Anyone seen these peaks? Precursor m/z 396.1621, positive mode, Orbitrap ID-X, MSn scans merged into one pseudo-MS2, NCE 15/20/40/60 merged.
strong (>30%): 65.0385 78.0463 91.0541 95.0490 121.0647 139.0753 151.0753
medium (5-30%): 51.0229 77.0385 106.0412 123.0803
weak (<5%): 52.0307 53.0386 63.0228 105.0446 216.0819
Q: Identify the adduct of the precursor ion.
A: [M+H]+
Q: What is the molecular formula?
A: C23H22FNO4
Q: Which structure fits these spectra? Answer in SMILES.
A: COc1ccc(OC)c(CN(C(C)=O)c2cc(F)ccc2Oc2ccccc2)c1
